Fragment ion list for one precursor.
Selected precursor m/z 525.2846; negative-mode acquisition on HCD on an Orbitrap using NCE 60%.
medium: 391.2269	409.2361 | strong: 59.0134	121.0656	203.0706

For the [M-H]- case the neutral comes to 525.2846 + 1.0073 = 526.2919 Da.
103 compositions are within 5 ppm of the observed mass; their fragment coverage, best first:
C23H45F2N4O3PS +0.1 ppm, 100%
C25H43N4O6P -0.3 ppm, 100%
C32H43FO3S +0.3 ppm, 100%
C24H39FN6O6 +0.7 ppm, 100%
C31H42O7 -2.2 ppm, 100%
Fragment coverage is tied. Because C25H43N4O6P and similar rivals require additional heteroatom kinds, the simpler C31H42O7 is chosen (-2.2 ppm; RDBE 11).
MS2 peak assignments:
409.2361 C26H33O4-, loss of C5H8O3
391.2269 C26H31O3-, loss of C5H10O4
203.0706 C12H11O3-, loss of C19H30O4
121.0656 C8H9O-, loss of C23H32O6
59.0134 C2H3O2-, loss of C29H38O5; acetate or sugar cross-ring ion
Fragment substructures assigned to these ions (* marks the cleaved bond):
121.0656 *C1C(C)C(=O)C=CC1(*)C
59.0134 *OC(C)=O
What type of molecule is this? Steroid esters
The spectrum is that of Helvolinic acid, C31H42O7, SMILES CC(=O)OC1CC2(C)C(CCC3C4(C)C=CC(=O)C(C)C4C(O)C(=O)C32C)C1=C(CCC=C(C)C)C(=O)O.
Alternative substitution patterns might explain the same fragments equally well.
